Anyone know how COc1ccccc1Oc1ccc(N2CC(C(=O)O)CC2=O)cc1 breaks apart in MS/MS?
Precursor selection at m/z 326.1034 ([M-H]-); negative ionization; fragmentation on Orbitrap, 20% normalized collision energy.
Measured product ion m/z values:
99.008 999
282.112 775
296.091 94
326.102 640
